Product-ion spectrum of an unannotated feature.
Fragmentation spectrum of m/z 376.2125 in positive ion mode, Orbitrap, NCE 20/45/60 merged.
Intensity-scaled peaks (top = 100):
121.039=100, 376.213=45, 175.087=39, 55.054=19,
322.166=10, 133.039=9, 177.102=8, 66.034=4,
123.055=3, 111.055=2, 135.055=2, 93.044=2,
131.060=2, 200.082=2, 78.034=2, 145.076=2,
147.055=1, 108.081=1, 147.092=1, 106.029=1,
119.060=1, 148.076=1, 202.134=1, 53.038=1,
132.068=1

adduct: [M+H]+
fragments: 175.087 C10H11N2O+; 121.039 C6H5N2O+; 55.054 C4H7+
formula: C22H25N5O
smiles: O=C(c1ccc(NCC2CC2)nc1)N1CCC(c2c[nH]c3ncccc23)CC1
